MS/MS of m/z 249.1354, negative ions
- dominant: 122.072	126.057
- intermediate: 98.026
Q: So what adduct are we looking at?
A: [M-H]-
Q: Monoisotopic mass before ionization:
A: 250.1430
Q: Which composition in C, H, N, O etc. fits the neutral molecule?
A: C12H18N4O2
Q: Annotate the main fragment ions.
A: 126.057 C6H8NO2-, 122.072 C6H8N3-, 98.026 C4H4NO2-
Q: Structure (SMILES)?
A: C1CCC1(CO)NC(=O)Nc1cnc(CC)nc1
Q: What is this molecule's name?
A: 1-(2-ethylpyrimidin-5-yl)-3-[1-(hydroxymethyl)cyclobutyl]urea
Q: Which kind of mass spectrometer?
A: Bruker timsTOF Pro 2
Q: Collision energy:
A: 20 eV
Q: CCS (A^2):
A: 161.7
